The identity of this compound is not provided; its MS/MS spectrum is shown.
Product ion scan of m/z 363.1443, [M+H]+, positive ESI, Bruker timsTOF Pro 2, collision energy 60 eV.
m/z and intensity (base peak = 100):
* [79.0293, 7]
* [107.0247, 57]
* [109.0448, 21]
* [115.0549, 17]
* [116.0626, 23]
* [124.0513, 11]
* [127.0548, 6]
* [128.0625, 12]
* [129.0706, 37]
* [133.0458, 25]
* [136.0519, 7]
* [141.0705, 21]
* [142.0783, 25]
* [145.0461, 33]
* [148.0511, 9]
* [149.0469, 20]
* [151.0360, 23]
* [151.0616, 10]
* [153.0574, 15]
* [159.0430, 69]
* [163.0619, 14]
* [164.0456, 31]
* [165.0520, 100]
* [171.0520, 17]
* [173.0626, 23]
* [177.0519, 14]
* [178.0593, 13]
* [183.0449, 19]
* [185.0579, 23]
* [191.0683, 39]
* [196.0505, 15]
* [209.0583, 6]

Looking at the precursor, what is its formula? C18H18F3N4O+
m/z 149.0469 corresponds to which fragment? C6H5N4O+
Mass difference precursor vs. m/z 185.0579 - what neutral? C8H10N4O
Determine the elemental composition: C18H17F3N4O
Note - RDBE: 11
Functional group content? benzene ring, pyrrolidine, pyrimidine, trifluoromethyl
Any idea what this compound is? 2-methyl-1-{3-methyl-[1,2]oxazolo[5,4-d]pyrimidin-4-yl}-2-[4-(trifluoromethyl)phenyl]pyrrolidine
Give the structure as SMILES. Cc1noc2ncnc(N3CCCC3(C)c3ccc(C(F)(F)F)cc3)c12
